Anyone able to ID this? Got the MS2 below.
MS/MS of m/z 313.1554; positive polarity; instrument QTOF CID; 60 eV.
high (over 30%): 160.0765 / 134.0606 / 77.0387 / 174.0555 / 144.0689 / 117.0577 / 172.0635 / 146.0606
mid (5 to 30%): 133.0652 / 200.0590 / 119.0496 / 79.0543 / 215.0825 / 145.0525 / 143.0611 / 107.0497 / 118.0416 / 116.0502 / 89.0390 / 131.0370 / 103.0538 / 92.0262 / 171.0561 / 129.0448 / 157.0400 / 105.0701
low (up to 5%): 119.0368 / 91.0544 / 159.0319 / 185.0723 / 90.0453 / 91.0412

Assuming [M+H]+, subtracting the adduct gives 313.1554 - 1.0073 = 312.1481 Da for the neutral.
Searched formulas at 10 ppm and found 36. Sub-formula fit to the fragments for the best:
C11H20N8OS +0.1 ppm, 95%
C18H20N2O3 +2.3 ppm, 98%
C13H21ClN6O +5.1 ppm, 93%
C11H17FN8O2 +7.3 ppm, 98%
Rather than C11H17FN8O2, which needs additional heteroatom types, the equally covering C18H20N2O3 is selected (+2.3 ppm, RDBE 10).
Fragments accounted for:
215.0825 C12H11N2O2+, loss of C6H10O
200.0590 C11H8N2O2+, loss of C7H13O
174.0555 C10H8NO2+, loss of C8H13NO
172.0635 C10H8N2O+, loss of C8H13O2
144.0689 C9H8N2+, loss of C9H13O3
143.0611 C9H7N2+, loss of C9H14O3
107.0497 C7H7O+, loss of C11H14N2O2
79.0543 C6H7+, loss of C12H14N2O3
77.0387 C6H5+, loss of C12H16N2O3; phenyl
Match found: C18H20N2O3 / COc1cccc(-c2nc(C(=O)OC3(C4CC4)CC3)c(C)[nH]2)c1
